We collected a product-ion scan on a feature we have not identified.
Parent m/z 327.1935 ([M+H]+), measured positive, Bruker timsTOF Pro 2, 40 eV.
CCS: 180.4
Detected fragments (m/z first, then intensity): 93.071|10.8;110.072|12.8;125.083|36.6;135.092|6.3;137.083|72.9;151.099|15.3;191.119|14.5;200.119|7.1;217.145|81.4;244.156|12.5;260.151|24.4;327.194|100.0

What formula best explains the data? C17H22N6O
Resolved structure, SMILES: c1(C23CCCC2CN(c2nnc(C)c(C)n2)C3)nnc(C2CC2)o1
